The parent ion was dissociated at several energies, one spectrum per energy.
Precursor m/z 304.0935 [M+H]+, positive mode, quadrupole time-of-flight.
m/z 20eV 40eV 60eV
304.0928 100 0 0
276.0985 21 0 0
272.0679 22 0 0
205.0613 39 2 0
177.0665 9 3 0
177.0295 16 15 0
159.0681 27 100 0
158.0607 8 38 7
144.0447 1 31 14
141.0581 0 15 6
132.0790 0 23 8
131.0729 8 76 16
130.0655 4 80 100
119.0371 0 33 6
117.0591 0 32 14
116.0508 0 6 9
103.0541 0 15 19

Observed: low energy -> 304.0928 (C14H14N3O5+) base peak; high energy -> 130.0655 (C9H8N+) base peak.
FORMULA: C14H13N3O5
SMILES: COc1cc(C(=O)N2CCCc3ccc([N+](=O)[O-])cc32)on1
